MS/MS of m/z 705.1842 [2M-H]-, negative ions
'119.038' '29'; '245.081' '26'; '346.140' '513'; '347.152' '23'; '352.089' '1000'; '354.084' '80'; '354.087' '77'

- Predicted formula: C16H20ClN3O2S
- Formula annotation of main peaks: 352.089 C16H19ClN3O2S-
- Structural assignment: CS(=O)(=O)NCC1CCCN(c2ccnc3ccc(Cl)cc23)C1
- What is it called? N-{[1-(6-chloroquinolin-4-yl)piperidin-3-yl]methyl}methanesulfonamide
- MS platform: Bruker timsTOF Pro 2
- Collision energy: 40 eV
- Collision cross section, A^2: 244.8
